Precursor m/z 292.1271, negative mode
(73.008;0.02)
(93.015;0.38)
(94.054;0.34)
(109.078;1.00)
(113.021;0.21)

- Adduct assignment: [M-H]-
- Empirical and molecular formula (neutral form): C15H17F2N3O
- Formula, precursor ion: C15H16F2N3O-
- Assigned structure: CC(C)c1nccn1CC(=O)NCc1cc(F)cc(F)c1
- Record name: N-[(3,5-difluorophenyl)methyl]-2-[2-(propan-2-yl)-1H-imidazol-1-yl]acetamide
- Which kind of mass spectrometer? Bruker timsTOF Pro 2
- Collision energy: 60 eV
- Collision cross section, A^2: 169.5
